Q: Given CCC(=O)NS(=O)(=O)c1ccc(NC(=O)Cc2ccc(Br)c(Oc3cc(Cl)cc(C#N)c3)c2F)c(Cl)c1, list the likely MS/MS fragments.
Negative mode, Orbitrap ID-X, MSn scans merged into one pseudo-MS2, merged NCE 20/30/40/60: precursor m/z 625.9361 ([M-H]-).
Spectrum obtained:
- Big peaks [30-100%]: 258.0118	78.9184
- Mid-size peaks [5-30%]: 286.9889	167.9852	261.0096	337.9380	151.9901	625.9344	41.9983	204.9838	77.9653
- Small peaks [0-5%]: 72.0452
